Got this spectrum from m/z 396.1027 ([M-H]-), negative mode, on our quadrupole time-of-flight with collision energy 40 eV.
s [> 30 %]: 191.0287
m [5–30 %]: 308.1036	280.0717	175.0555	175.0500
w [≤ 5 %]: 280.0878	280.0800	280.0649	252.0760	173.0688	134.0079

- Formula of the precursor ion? C20H18N3O4S-
- Composition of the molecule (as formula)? C20H19N3O4S
- Which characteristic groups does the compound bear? amide; thioether; benzene ring; pyrimidine
- Proposed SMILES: CC(Sc1nc2ccccc2c(=O)n1C)C(=O)Nc1ccc2c(c1)OCCO2
